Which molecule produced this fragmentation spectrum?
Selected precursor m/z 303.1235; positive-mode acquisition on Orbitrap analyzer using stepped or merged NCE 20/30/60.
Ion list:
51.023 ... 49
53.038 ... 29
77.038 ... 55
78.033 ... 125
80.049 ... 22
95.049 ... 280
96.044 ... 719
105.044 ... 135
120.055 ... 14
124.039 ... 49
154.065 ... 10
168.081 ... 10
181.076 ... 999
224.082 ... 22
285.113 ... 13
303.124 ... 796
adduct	[M+H]+
fragments	181.076 C12H9N2+, 105.044 C6H5N2+, 78.033 C5H4N+, 77.038 C6H5+
formula	C18H14N4O
groups	amide, benzene ring, pyridine
smiles	O=C(NN=C(c1ccccc1)c1ccccn1)c1ccccn1
name	N'-[phenyl(2-pyridinyl)methylene]-2-pyridinecarbohydrazide
